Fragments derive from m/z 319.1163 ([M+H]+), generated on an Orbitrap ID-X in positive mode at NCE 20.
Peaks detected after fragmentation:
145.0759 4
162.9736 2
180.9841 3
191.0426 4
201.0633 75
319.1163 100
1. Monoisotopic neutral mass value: 318.1092
2. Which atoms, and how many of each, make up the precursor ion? C16H14F3N4+
3. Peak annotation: 201.0633 C9H8F3N2+; 145.0759 C9H9N2+
4. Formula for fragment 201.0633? C9H8F3N2+
5. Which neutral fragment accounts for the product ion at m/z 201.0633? C7H6N2
6. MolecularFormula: C16H13F3N4
7. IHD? 11
8. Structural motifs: aniline nitrogen; benzene ring; pyridine; imidazole; trifluoromethyl
9. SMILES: FC(F)(F)c1cccc(N2CC(n3cnc4ccccc43)C2)n1
